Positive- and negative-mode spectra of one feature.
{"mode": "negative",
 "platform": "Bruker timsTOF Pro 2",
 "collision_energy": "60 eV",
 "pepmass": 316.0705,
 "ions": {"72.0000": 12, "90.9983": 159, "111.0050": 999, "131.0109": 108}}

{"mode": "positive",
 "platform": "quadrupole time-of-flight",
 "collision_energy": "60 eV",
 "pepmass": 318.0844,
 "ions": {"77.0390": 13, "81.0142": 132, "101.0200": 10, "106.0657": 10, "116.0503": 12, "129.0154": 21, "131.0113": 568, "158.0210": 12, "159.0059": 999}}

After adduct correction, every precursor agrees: 317.0778 from 316.0705 as [M-H]-; 317.0771 from 318.0844 as [M+H]+.
- Suggest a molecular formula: C16H10F3N3O
- Key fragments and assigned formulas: from the [M-H]- precursor, 131.0109 C6H2F3-; 111.0050 C6HF2-; 90.9983 C6F-
- 2D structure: O=C(Nc1ccnn1-c1ccccc1)c1c(F)cc(F)cc1F
